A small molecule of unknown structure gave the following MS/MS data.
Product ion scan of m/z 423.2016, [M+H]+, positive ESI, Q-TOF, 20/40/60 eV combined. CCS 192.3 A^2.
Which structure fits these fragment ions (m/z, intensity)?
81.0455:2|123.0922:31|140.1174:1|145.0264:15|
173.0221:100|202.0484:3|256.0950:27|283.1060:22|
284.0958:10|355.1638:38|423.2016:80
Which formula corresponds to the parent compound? C21H25F3N4O2. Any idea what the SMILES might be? CC(CNC(=O)C1CCN(C(=O)c2ccc(C(F)(F)F)cc2)CC1)Cn1cccn1.
